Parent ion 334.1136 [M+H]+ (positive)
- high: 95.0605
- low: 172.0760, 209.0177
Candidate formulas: C15H16FN5OS (+1.1 ppm), C11H24FNO5S2 (-5.0 ppm), C11H18F3NO7 (+8.4 ppm); 65 CHNOPSFCl formulas within 10 ppm. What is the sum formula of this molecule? C15H16FN5OS. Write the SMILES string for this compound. c1c(F)c(C)cc2sc(NC(=O)N(C)Cc3cnn(C)c3)nc12. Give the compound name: 1-(5-fluoro-6-methyl-1,3-benzothiazol-2-yl)-3-methyl-3-[(1-methyl-1H-pyrazol-4-yl)methyl]urea. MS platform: Bruker timsTOF Pro 2. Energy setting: 40 eV. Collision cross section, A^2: 175.5.
